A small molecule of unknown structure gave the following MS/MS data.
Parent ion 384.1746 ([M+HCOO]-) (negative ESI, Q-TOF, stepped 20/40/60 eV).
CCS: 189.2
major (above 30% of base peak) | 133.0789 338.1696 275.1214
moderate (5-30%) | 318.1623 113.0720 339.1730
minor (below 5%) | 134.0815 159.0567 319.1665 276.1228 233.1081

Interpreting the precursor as [M+HCOO]- gives M = 384.1746 - 44.9982, i.e. 339.1764 Da.
Formula: C17H23F2N3O2, +1.7 ppm, RDBE 7 (one of 32 candidates at 10 ppm).
Fragments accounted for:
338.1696 C17H22F2N3O2-, loss of formic acid from the adduct (CH2O2)
318.1623 C17H21FN3O2-, loss of CH3FO2
133.0789 C5H10FN2O-, loss of C13H14FNO3
113.0720 C5H9N2O-, loss of C13H15F2NO3
Structural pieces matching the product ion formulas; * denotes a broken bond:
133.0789 *NC(C)C(=O)NCCF
113.0720 *CCNC(=O)C(C)N*
Verdict: CC(NC(=O)NCC1(c2ccc(F)cc2)CCC1)C(=O)NCCF (formula C17H23F2N3O2).
